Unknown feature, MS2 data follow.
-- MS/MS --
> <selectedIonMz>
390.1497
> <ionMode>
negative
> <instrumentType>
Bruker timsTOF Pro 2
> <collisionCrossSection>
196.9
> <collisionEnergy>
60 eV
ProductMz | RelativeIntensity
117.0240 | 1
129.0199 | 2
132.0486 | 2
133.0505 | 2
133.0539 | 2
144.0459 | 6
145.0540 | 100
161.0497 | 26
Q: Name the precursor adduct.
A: [M-H]-
Q: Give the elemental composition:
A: C19H25N3O4S
Q: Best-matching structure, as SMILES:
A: Cc1ccc(CN(CCN(C)C)S(=O)(=O)c2ccc3c(c2)CCC(=O)N3)o1
